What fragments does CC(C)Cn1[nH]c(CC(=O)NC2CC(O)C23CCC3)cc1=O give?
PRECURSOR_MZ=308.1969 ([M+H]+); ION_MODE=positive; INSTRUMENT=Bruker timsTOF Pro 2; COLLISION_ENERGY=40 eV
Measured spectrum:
Big peaks [30-100%] | 97.040 / 125.035 / 153.103
Mid-size peaks [5-30%] | 93.070 / 110.097 / 124.051 / 181.098
CCS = 182.0
